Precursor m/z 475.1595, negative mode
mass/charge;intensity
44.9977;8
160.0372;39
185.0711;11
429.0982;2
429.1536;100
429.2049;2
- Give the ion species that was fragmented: [M+HCOO]-
- Which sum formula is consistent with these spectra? C22H21F3N4O2
- Identify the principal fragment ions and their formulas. 429.1536 C22H20F3N4O2-
- What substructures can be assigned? urea; benzene ring; trifluoromethyl
- Enter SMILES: Cc1ccc(-c2ccc(=O)n(CCCNC(=O)Nc3cccc(C(F)(F)F)c3)n2)cc1
- Which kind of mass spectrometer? Orbitrap ID-X
- Collision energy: NCE 15%
